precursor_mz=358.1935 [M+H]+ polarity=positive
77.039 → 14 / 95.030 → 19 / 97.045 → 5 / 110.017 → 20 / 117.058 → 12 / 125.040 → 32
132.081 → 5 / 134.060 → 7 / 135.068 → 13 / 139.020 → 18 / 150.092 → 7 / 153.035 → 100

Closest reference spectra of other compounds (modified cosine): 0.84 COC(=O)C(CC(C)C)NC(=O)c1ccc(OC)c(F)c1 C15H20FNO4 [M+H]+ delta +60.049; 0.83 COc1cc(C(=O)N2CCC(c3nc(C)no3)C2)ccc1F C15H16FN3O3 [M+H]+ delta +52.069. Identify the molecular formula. C20H24FN3O2. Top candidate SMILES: c1c(C)cc(N2CCN(C)CC2)cc1NC(=O)c1cccc(OC)c1F. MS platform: Bruker timsTOF Pro 2. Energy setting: 60 eV. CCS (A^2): 189.3.
